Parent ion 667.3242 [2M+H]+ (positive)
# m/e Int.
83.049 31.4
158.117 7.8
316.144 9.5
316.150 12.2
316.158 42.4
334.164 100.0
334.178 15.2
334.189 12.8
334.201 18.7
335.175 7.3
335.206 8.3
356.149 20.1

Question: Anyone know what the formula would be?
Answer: C18H23NO5
Question: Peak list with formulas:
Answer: 334.164 C18H24NO5+, 158.117 C8H16NO2+, 83.049 C5H7O+
Question: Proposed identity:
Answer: 4-(3-{7-methyl-2,6-dioxa-9-azaspiro[4.5]decan-9-yl}-3-oxopropyl)benzoic acid
Question: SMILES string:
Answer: CC1CN(C(=O)CCc2ccc(C(=O)O)cc2)CC2(CCOC2)O1
Question: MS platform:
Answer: Bruker timsTOF Pro 2
Question: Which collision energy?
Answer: 20/40/60 eV combined
Question: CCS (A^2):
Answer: 253.1
